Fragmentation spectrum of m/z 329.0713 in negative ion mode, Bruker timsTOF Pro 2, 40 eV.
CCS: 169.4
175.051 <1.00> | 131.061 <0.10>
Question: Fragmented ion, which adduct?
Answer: [M-H]-
Question: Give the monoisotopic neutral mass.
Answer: 330.0787
Question: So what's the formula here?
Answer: C15H14N4O3S
Question: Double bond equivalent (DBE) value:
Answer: 11
Question: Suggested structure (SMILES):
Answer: CC(=O)Nc1nc(Cn2c(-c3ccccc3C)noc2=O)cs1
